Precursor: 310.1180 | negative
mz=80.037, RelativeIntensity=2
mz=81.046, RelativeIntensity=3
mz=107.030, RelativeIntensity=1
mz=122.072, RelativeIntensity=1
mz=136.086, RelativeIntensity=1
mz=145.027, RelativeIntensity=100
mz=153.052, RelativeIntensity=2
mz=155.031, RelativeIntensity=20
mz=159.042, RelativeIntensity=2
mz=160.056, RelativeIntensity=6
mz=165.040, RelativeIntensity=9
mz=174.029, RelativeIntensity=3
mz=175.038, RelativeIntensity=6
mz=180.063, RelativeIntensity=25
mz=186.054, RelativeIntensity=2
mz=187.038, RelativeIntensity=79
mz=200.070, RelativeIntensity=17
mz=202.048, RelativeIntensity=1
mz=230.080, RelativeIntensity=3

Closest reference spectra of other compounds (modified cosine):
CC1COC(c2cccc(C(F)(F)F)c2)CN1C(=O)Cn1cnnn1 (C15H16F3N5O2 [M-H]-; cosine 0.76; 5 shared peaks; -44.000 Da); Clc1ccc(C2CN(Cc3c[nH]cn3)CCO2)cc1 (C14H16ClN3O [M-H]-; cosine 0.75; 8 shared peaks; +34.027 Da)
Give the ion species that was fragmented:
[M-H]-
Which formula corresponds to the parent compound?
C15H16F3N3O
Lost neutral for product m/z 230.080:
C4H4N2
Please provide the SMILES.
O1CCN(Cc2c[nH]cn2)CC1c1ccc(C(F)(F)F)cc1
Name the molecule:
4-[(1H-imidazol-4-yl)methyl]-2-[4-(trifluoromethyl)phenyl]morpholine
Which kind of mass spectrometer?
Bruker timsTOF Pro 2
Which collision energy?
40 eV
Collision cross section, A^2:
171.9
